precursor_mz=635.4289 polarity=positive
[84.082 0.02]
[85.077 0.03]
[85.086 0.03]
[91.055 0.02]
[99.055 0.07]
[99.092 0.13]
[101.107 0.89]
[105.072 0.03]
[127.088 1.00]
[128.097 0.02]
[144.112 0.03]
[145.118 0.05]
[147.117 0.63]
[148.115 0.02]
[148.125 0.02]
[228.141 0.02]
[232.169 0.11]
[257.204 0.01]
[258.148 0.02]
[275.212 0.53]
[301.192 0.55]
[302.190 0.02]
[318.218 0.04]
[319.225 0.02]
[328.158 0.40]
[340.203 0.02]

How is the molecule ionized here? [2M+H]+. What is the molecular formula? C18H27N3O2. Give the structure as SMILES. CCCCc1ccc(CC(=O)N2CCCN(C(N)=O)CC2)cc1. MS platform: Bruker timsTOF Pro 2. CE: 60 eV. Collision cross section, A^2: 247.4.
